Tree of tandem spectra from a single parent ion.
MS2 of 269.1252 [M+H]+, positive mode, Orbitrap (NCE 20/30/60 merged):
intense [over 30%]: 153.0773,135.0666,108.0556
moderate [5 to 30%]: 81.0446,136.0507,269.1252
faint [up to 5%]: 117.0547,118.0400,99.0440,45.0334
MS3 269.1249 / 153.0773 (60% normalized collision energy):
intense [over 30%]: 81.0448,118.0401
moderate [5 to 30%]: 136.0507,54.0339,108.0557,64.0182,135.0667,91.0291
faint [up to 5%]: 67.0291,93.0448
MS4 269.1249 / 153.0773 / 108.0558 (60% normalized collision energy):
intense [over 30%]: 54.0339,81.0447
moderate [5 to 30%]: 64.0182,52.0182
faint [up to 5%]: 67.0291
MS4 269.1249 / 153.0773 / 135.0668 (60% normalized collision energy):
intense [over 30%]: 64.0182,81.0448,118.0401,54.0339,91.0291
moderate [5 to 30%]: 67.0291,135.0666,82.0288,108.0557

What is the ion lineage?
C11H17N4O4+, minus C5H8O3 gives C6H9N4O+, minus CH3NO gives C5H6N3+
C11H17N4O4+, minus C5H8O3 gives C6H9N4O+, minus H2O gives C6H7N4+
formula	C11H16N4O4
smiles	OCC1OC(n2cnc3c2NC=NCC3O)CC1O
name	pentostatin
main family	Streptomycetaceae
